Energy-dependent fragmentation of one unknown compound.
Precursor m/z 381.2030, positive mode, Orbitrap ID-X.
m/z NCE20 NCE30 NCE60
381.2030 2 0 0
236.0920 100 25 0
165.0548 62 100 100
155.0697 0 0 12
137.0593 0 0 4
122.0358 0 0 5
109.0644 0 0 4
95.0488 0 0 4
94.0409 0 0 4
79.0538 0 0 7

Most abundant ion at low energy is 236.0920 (C12H14NO4+); at high energy it is 165.0548 (C9H9O3+).
Ion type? [M+H]+
Fragment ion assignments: 236.0920 C12H14NO4+; 165.0548 C9H9O3+; 155.0697 C8H11O3+
From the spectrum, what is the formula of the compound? C19H28N2O6
Q: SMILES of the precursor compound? COC(=O)C(CC(C)C)NC(=O)CCNC(=O)c1ccc(OC)c(OC)c1
